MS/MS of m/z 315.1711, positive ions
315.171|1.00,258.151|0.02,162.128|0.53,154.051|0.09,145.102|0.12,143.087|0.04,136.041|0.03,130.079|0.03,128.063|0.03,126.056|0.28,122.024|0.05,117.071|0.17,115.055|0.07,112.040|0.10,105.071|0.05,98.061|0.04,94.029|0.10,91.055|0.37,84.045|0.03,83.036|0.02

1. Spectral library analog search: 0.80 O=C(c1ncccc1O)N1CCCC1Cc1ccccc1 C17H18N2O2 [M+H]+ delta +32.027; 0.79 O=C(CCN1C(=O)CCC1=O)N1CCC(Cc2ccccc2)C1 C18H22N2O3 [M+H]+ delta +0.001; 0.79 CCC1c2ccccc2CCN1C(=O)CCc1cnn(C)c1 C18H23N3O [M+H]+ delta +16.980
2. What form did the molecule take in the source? [M+H]+
3. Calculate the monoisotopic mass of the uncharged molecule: 314.1630
4. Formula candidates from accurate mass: C9H24FN6O3P (+2.1 ppm), C18H22N2O3 (+2.5 ppm), C11H19FN8O2 (+7.4 ppm); 35 CHNOPSFCl formulas within 10 ppm
5. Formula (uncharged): C18H22N2O3
6. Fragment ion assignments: 162.128 C11H16N+, 145.102 C11H13+, 126.056 C6H8NO2+, 117.071 C9H9+, 91.055 C7H7+
7. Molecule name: 1-(3-benzylpyrrolidin-1-yl)-3-(3-methoxy-1,2-oxazol-5-yl)propan-1-one
8. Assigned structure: COc1cc(CCC(=O)N2CCC(Cc3ccccc3)C2)on1
9. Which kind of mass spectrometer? Bruker timsTOF Pro 2
10. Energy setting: stepped 20/40/60 eV
11. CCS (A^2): 175.5
